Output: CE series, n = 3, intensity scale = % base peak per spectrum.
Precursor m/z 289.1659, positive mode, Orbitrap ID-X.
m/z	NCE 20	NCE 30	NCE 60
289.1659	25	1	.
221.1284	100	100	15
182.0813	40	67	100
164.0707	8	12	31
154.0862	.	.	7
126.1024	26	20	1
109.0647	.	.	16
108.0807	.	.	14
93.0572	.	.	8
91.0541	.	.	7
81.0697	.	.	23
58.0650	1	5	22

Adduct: [M+H]+
Formula: C15H20N4O2
Smiles: CCc1[nH]c(=O)c(C(=O)N(C)CCn2cccn2)cc1C
